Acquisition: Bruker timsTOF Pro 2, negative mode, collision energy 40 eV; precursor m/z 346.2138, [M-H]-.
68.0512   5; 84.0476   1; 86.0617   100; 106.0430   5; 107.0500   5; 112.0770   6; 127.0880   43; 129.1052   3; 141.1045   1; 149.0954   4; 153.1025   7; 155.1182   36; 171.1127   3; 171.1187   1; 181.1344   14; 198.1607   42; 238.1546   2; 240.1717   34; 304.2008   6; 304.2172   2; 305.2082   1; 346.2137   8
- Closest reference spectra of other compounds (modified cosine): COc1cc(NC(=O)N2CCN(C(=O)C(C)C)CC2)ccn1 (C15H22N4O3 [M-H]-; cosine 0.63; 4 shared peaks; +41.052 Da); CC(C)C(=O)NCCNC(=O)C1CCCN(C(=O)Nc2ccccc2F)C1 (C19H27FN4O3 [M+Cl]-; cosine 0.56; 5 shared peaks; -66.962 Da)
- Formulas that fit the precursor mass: C19H29N3O3 (+0.5 ppm), C19H32ClF2N (+5.6 ppm), C15H33N5S2 (+9.6 ppm), C14H27F2N7O (-9.9 ppm); 19 CHNOPSFCl formulas within 10 ppm
- MolecularFormula: C19H29N3O3
- Neutral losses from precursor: C2H2O (ketene) to 304.2008
- Does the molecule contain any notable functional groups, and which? amide, phenol, tertiary amine, benzene ring, piperazine
- Connectivity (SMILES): CC(=O)N1CCN(CCNC(=O)C(C)(C)Cc2ccc(O)cc2)CC1
